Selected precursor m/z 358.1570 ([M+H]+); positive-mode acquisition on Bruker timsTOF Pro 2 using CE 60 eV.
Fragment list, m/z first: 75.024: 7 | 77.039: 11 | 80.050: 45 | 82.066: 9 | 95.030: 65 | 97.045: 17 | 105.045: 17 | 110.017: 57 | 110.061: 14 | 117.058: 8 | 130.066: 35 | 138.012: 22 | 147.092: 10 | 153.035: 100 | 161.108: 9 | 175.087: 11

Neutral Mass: 357.1489
Precursor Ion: C19H21FN3O3+
Fragments: 153.035 C8H6FO2+; 130.066 C9H8N+; 97.045 C6H6F+; 95.030 C6H4F+; 82.066 C5H8N+
Formula: C19H20FN3O3
Rdbe: 11
Groups: amide; lactam; methoxy; benzene ring; pyridine; aryl fluoride
Smiles: COc1ccc(F)cc1C(=O)NCC1CC(=O)N(C)C1c1ccncc1
